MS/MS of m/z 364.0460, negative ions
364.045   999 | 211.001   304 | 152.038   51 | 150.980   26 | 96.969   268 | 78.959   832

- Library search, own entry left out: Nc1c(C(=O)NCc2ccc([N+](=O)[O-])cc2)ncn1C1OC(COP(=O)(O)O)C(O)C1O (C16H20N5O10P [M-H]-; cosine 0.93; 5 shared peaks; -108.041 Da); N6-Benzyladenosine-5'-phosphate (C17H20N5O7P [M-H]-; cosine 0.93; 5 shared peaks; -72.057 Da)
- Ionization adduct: [M-H]-
- Anyone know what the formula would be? C10H13FN5O7P
- Proposed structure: Nc1nc(F)nc2c1ncn2C1OC(COP(=O)(O)O)C(O)C1O
- Substance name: fludarabine phosphate
- Instrument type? Orbitrap ID-X
- Collision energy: 20% (normalized)
